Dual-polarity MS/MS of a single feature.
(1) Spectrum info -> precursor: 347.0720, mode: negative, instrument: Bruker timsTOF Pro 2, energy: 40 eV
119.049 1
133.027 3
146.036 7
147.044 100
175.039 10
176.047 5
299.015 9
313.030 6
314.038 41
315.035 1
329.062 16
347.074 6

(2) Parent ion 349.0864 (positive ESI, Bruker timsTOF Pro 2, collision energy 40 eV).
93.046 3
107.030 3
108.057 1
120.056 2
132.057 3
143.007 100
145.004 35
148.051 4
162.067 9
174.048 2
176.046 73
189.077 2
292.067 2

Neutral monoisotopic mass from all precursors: 348.0793 from 347.0720 as [M-H]-; 348.0791 from 349.0864 as [M+H]+.
Deduce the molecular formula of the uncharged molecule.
C16H14ClFN4O2
Fragmentation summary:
from the [M-H]- precursor, 329.062 C16H11ClFN4O-; 314.038 C15H8ClFN4O-; 313.030 C15H7ClFN4O-; 299.015 C14H5ClFN4O-; 146.036 C7H4N3O-
SMILES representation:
CN(Cc1ccc(Cl)c(F)c1)C(=O)c1cnc2c(cnn2C)c1O
